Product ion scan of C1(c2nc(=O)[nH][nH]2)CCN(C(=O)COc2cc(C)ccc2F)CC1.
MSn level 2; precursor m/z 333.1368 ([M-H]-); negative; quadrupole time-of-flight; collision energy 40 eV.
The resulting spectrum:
110.0360:6[C4H4N3O-] 124.0572:3[C7H7FN-] 125.0405:72[C7H6FO-] 165.0780:47[C7H9N4O-] 167.0931:100[C7H11N4O-]
